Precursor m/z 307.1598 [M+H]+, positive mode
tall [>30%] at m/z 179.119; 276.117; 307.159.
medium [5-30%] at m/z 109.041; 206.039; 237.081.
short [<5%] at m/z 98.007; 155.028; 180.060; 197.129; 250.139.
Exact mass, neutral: 306.1514. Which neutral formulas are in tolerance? C15H22N4OS (+3.6 ppm), C17H20F2N2O (-6.0 ppm), C16H23N2O2P (+9.2 ppm); 27 CHNOPSFCl formulas within 10 ppm. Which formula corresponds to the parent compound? C15H22N4OS. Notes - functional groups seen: amide, pyrazole, thiazole. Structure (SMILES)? CCC(CC)n1nc(C(=O)N(C)Cc2cscn2)cc1C. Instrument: Bruker timsTOF Pro 2. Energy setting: 20 eV. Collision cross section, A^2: 170.8.
